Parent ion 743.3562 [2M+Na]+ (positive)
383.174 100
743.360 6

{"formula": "C23H24N2O2", "precursor_ion": "C46H48N4NaO4+", "instrument": "Bruker timsTOF Pro 2", "collision_energy": "20 eV", "ccs": "283.3"}
